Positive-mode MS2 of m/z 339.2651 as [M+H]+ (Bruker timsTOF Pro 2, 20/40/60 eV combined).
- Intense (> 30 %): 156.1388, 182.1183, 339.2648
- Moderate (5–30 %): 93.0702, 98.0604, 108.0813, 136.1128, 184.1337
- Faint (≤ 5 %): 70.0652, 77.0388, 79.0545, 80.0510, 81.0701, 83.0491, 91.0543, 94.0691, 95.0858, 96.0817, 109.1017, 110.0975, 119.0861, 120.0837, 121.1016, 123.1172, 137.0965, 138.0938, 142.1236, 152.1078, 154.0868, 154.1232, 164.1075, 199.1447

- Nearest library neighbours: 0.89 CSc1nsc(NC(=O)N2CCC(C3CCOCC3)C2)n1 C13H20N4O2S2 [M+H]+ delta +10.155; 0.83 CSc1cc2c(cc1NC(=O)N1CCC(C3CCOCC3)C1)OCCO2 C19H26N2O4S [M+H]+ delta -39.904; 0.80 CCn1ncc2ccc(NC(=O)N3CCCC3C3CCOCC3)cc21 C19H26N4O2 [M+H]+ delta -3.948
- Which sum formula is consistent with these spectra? C19H34N2O3
- MS2 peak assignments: 184.1337 C10H18NO2+, 182.1183 C10H16NO2+, 156.1388 C9H18NO+
- From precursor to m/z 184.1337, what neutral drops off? C9H17NO
- Give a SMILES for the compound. C1COC(C(C)C)C(CNC(=O)N2CCCC2C2CCOCC2)C1
